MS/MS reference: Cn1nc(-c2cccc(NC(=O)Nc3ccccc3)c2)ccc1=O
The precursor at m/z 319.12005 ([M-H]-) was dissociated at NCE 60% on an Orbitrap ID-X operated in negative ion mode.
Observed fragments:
strong (>30%): 92.04994 200.08197
medium (5-30%): 185.05862
weak (<5%): 117.04525
